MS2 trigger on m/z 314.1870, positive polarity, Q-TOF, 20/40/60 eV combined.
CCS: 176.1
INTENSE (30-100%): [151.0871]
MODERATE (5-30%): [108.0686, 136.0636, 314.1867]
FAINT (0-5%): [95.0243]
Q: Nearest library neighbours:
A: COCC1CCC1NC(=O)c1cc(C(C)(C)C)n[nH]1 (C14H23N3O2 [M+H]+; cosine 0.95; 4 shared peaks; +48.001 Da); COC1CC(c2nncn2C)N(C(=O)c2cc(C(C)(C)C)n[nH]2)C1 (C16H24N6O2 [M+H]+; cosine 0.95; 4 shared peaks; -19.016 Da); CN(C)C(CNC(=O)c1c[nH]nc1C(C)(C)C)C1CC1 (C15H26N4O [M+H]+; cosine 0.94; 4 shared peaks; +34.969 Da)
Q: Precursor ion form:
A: [M+H]+
Q: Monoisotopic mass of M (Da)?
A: 313.1790
Q: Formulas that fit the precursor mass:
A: C18H23N3O2 (+2.2 ppm), C16H28NO3P (-3.1 ppm), C10H27N5O4S (+4.3 ppm), C13H24ClN7 (+5.0 ppm), C11H28N3O5P (+9.8 ppm); 25 CHNOPSFCl formulas within 10 ppm
Q: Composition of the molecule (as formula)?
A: C18H23N3O2
Q: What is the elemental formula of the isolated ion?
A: C18H24N3O2+
Q: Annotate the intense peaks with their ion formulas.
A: 151.0871 C8H11N2O+; 136.0636 C7H8N2O+; 108.0686 C6H8N2+; 95.0243 C4H3N2O+
Q: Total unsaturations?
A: 9
Q: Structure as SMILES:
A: Cc1ccc2c(c1)OC(C)CN2C(=O)c1cc(C(C)(C)C)n[nH]1
